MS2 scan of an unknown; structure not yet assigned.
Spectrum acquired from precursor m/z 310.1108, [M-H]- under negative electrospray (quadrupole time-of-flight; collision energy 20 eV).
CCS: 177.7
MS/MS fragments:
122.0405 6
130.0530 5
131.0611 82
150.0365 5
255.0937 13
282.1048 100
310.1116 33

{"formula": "C16H14FN5O", "smiles": "Cc1cc(C(=O)NCc2cccc(F)c2)ccc1-n1cnnn1"}
